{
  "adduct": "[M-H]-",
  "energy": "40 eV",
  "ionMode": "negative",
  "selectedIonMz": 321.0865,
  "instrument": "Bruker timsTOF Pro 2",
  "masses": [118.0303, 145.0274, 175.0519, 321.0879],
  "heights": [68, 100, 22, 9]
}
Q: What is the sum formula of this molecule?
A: C16H13F3N2O2
Q: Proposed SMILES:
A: CNC(=O)c1ccc(NC(=O)c2ccc(C(F)(F)F)cc2)cc1
